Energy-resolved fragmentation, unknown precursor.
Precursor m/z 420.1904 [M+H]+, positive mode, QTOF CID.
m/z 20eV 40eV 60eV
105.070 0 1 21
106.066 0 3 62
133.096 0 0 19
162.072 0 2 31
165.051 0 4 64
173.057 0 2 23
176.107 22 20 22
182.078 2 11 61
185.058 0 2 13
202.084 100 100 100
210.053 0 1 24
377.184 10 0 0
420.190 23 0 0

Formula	C22H24F3N3O2
Smiles	c1(CNC(=O)N2CCc3cccc(C(F)(F)F)c3C2)cccc(NC(=O)C(C)C)c1
